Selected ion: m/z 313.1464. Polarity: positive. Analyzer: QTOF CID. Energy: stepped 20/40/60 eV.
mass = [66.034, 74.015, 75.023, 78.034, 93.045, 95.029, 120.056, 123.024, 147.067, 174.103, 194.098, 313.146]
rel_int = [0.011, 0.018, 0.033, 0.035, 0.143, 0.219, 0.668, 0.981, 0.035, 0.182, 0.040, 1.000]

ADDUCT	[M+H]+
NEUTRAL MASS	312.1386
PRECURSOR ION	C17H18FN4O+
FRAGMENTS	123.024 C7H4FO+, 120.056 C6H6N3+, 95.029 C6H4F+
FORMULA	C17H17FN4O
RDBE	11
GROUPS	amide; benzene ring; pyridine; aryl fluoride
SMILES	CC(C)C(NC(=O)c1ccccc1F)c1nnc2ccccn12
NAME	2-fluoro-N-(2-methyl-1-{[1,2,4]triazolo[4,3-a]pyridin-3-yl}propyl)benzamide
